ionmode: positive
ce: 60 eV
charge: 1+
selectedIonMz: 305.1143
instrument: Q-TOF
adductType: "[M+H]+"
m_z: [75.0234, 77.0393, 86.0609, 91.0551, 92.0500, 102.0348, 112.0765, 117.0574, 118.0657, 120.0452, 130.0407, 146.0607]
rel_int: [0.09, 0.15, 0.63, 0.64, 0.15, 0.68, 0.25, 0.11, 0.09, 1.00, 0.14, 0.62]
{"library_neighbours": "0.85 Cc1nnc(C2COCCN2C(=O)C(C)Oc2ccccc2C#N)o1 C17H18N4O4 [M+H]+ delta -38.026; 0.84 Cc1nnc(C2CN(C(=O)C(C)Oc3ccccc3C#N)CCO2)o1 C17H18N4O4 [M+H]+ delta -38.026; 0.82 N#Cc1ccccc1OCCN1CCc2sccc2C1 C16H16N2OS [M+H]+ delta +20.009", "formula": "C15H16N2O5", "diagnostic_ions": "77.0393 = phenyl", "smiles": "C(C)(Oc1ccccc1C#N)C(=O)N1CCOC(C(=O)O)C1"}
